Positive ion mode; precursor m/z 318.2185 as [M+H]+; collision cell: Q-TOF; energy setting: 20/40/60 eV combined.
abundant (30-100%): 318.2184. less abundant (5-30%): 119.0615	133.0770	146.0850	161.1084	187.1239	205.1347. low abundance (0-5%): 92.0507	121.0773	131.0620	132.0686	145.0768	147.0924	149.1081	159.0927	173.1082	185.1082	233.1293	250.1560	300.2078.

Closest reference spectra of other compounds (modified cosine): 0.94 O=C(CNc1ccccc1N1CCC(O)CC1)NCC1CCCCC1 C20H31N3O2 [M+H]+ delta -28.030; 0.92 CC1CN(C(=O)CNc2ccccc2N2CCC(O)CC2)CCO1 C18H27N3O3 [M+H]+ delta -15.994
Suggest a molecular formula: C18H27N3O2
Main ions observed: 250.1560 C13H20N3O2+; 205.1347 C12H17N2O+; 187.1239 C12H15N2+; 173.1082 C11H13N2+; 161.1084 C10H13N2+; 146.0850 C9H10N2+; 133.0770 C8H9N2+; 119.0615 C7H7N2+
Structure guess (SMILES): CC(NC(=O)CNc1ccccc1N1CCC(O)CC1)C1CC1
